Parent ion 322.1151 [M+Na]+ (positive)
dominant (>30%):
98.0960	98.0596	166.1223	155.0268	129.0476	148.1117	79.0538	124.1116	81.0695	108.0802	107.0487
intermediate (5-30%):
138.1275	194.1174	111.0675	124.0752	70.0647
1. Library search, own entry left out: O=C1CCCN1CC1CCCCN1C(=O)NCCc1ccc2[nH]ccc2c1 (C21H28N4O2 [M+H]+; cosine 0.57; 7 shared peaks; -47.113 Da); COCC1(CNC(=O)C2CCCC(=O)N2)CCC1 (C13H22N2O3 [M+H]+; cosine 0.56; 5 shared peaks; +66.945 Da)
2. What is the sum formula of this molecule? C16H17N3O3
3. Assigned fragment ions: 111.0675 C6H9NO+, 98.0596 C5H8NO+, 81.0695 C6H9+, 79.0538 C6H7+, 70.0647 C4H8N+
4. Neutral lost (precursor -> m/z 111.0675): C10H8N2NaO2
5. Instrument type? Orbitrap ID-X
6. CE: NCE 60%
